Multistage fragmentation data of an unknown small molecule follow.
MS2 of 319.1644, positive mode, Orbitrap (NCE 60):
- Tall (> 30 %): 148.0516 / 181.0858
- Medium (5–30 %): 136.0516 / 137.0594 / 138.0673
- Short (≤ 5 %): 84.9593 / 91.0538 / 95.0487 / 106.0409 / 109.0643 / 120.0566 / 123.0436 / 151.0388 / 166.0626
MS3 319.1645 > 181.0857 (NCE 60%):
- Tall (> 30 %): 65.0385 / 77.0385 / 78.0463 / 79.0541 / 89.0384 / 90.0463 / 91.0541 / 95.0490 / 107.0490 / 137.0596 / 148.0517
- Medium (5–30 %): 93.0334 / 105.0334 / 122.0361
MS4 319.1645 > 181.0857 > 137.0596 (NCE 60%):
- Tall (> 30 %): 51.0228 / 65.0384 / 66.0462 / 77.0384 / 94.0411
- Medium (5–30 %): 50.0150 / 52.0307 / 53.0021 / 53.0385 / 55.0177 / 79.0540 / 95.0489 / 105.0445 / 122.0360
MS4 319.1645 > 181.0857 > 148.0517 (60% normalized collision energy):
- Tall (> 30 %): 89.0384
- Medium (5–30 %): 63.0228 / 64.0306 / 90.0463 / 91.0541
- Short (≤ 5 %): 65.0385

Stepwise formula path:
C17H23N2O4+ -(C7H10N2O)-> C10H13O3+ -(C2H4O)-> C8H9O2+
C17H23N2O4+ -(C7H10N2O)-> C10H13O3+ -(CH5O)-> C9H8O2+
1. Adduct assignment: [M+H]+
2. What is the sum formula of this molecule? C17H22N2O4
3. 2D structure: COc1cc(CNCCOc2ccccn2)cc(OC)c1OC
4. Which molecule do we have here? 2-(2-pyridinyloxy)-N-(3,4,5-trimethoxybenzyl)ethanamine
